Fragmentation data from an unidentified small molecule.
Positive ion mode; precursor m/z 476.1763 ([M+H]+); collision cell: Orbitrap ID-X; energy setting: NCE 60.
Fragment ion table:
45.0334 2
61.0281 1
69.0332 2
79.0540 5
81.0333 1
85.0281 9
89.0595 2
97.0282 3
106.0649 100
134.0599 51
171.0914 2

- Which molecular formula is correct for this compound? C20H29NO12
- Structural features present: amide; alcohol; glycoside; benzene ring
- Structure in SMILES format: NC(=O)C(OC1OC(COC2OC(CO)C(O)C(O)C2O)C(O)C(O)C1O)c1ccccc1
